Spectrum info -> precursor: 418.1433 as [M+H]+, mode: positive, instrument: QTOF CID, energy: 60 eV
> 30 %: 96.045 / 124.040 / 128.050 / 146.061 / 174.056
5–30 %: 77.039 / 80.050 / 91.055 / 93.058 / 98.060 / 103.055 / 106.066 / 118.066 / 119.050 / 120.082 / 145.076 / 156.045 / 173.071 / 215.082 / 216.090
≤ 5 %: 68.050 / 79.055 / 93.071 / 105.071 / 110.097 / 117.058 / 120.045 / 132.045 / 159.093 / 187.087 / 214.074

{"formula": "C20H23N3O5S", "smiles": "Cc1nc(C)c(C(=O)Nc2cccc(S(=O)(=O)N3CC4CC5CC4C3C5O)c2)o1"}
